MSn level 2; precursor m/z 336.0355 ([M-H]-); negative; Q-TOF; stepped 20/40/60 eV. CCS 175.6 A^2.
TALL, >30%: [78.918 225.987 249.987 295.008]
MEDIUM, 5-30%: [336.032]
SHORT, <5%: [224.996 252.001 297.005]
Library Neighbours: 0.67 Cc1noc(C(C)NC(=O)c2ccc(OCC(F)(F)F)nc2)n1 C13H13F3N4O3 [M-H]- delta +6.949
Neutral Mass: 337.0426
Formula: C14H16BrN3O2
Fragments: 252.001 C11H11BrNO-, 225.987 C9H9BrNO-, 78.918 Br-
Diagnostic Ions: 78.918 = bromide
Groups: amide; benzene ring; aryl bromide
Smiles: Cc1noc(C(C)NC(=O)c2cc(C)c(Br)cc2C)n1
Name: 4-bromo-2,5-dimethyl-N-[1-(3-methyl-1,2,4-oxadiazol-5-yl)ethyl]benzamide
